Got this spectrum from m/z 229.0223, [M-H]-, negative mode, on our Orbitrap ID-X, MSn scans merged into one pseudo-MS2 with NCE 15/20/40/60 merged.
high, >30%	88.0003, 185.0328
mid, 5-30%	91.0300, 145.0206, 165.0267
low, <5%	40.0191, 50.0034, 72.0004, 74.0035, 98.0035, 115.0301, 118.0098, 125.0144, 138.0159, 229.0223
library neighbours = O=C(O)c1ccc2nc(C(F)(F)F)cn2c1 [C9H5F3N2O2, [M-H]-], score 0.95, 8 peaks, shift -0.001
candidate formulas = C7H10N4OS2 (-0.1 ppm), C14H8ClF (-1.2 ppm), C12H4F2N2O (+1.8 ppm), C9H5F3N2O2 (-3.2 ppm); 9 CHNOPSFCl formulas within 5 ppm
formula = C9H5F3N2O2
neutral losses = CO2 (carbon dioxide) to 185.0328
smiles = O=C(O)c1c(C(F)(F)F)nc2ccccn12
name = 2-(trifluoromethyl)imidazo[1,2-a]pyridine-3-carboxylic acid
